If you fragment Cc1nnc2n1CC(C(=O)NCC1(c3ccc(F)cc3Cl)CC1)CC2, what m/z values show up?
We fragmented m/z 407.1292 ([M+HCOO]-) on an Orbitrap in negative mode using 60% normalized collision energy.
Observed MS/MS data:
strong (>30%): 44.998 136.087 [C7H10N3-]
medium (5-30%): 95.048 [C4H5N3-] 108.056 [C5H6N3-]
weak (<5%): 61.988
